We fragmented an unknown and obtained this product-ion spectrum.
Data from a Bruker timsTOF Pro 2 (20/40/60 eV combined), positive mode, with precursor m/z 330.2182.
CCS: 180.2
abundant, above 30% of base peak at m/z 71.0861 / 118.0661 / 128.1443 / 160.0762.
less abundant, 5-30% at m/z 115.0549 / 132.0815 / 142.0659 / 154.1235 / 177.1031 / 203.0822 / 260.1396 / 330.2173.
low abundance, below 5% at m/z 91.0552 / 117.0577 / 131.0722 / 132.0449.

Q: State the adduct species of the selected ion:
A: [M+H]+
Q: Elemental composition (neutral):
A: C19H27N3O2
Q: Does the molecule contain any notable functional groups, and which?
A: lactam, urea, benzene ring
Q: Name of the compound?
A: 3-cyclopropyl-3-(3-methylbutan-2-yl)-1-[(2-oxo-1,2,3,4-tetrahydroquinolin-4-yl)methyl]urea
Q: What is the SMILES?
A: c1ccc2c(c1)C(CNC(=O)N(C1CC1)C(C)C(C)C)CC(=O)N2
